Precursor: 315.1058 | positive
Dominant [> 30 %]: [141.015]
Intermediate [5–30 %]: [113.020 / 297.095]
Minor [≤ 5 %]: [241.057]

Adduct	[M+H]+
Candidate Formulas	C16H12F2N4O (+1.9 ppm), C16H15FN4S (-5.2 ppm), C11H15FN6O2S (+7.6 ppm); 57 CHNOPSFCl formulas within 10 ppm
Formula	C16H12F2N4O
Smiles	Fc1ccc(F)cc1C(=O)Nc1ccccc1-c1nncn1C
Instrument	Bruker timsTOF Pro 2
Collision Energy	40 eV
Ccs	167.8
